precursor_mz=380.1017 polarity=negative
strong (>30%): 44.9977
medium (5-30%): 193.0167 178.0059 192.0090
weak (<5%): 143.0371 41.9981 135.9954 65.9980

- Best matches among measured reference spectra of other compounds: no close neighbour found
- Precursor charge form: [M+HCOO]-
- Which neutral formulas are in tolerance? C16H18ClN3O3 (-0.5 ppm), C13H21NO7S (-1.1 ppm), C9H24Cl2N5O2P (-2.9 ppm), C10H18F4N3O3P (+3.9 ppm), C12H19F2N5S2 (-4.5 ppm); 32 CHNOPSFCl formulas within 5 ppm
- Which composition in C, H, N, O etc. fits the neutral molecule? C16H18ClN3O3
- Annotated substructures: alcohol, urea, benzene ring, aryl chloride
- What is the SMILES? O=C(Nc1cc(-c2cccc(Cl)c2)on1)NC1CCC(O)CC1
- Instrument: Orbitrap ID-X
- Collision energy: NCE 60
